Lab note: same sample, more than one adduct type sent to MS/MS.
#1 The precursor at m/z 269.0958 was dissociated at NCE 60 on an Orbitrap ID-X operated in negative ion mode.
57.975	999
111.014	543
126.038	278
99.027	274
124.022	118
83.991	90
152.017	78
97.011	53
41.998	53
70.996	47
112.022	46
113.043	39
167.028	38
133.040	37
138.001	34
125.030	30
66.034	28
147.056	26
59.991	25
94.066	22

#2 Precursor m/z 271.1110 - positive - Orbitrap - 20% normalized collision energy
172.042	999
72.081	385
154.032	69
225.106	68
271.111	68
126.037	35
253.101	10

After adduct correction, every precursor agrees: 270.1031 from 269.0958 as [M-H]-; 270.1037 from 271.1110 as [M+H]+.
1. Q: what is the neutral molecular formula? C12H18N2O3S
2. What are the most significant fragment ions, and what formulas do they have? from the [M+H]+ precursor, 225.106 C11H17N2OS+, 154.032 C7H8NOS+, 126.037 C6H8NS+, 72.081 C4H10N+
3. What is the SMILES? CCCN(CC(=O)O)C(=O)c1ncsc1C(C)C
